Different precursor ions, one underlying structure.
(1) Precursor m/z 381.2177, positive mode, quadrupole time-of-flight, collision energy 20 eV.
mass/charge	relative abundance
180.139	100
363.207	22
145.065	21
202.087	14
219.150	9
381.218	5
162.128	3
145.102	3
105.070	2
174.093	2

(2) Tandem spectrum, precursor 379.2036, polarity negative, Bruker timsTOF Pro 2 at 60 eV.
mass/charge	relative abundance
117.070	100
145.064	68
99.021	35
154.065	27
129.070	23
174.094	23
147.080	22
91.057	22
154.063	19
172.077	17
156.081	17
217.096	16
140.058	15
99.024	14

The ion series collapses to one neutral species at 380.2104 from 381.2177 as [M+H]+, 380.2109 from 379.2036 as [M-H]-.
Q: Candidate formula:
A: C23H28N2O3
Q: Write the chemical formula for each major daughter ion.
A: from the [M-H]- precursor, 154.065 C11H8N-; 145.064 C10H9O-; 129.070 C10H9-; 117.070 C9H9-; 99.021 C3H3N2O2-
Q: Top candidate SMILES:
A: Cc1ccc(CC(CO)CNC(=O)CNC(=O)c2ccc3c(c2)CCC3)cc1
Q: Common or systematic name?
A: 2-[(2,3-dihydro-1H-inden-5-yl)formamido]-N-{3-hydroxy-2-[(4-methylphenyl)methyl]propyl}acetamide
